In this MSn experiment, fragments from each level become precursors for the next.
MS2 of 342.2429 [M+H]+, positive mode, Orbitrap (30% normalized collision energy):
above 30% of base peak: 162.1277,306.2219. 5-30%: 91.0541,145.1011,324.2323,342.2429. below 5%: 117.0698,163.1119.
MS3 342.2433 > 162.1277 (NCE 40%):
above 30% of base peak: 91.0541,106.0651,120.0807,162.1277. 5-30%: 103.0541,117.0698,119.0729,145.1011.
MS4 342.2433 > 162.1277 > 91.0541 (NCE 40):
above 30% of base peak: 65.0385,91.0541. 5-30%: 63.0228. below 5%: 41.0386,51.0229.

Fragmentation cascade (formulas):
C22H32NO2+ -(C11H16O2)-> C11H16N+ -(C4H9N)-> C7H7+
1. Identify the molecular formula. C22H31NO2
2. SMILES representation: CCCC(NC(CCC)C(O)c1ccccc1)C(O)c1ccccc1
